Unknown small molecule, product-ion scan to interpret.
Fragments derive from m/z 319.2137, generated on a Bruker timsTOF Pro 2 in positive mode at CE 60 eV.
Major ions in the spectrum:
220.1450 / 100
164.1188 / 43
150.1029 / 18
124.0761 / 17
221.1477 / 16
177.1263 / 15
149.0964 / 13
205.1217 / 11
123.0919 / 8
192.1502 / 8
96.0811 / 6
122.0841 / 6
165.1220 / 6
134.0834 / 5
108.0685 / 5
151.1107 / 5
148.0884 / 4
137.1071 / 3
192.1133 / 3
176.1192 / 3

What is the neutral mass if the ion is [M+H]+? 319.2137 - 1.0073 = 318.2064 Da.
The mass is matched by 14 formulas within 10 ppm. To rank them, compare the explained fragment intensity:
C17H26N4O2 +2.7 ppm, 93%
C10H23FN10O +7.5 ppm, 93%
C15H31N2O3P -2.5 ppm, 80%
Rather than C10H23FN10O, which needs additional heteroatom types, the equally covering C17H26N4O2 is selected (+2.7 ppm, RDBE 7).
Key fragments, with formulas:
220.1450 C12H18N3O+, loss of C5H9NO
192.1502 C11H18N3+, loss of C6H9NO2
164.1188 C9H14N3+, loss of C8H13NO2
150.1029 C8H12N3+, loss of C9H15NO2
149.0964 C10H13O+, loss of C7H14N4O
124.0761 C7H10NO+, loss of C10H17N3O
123.0919 C7H11N2+, loss of C10H16N2O2
122.0841 C7H10N2+, loss of C10H17N2O2
96.0811 C6H10N+, loss of C11H17N3O2
Taken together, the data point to CCc1cc(N2CCCC(O)(C(=O)N3CCCC3)C2)nc(C)n1 (C17H26N4O2).
WARNING: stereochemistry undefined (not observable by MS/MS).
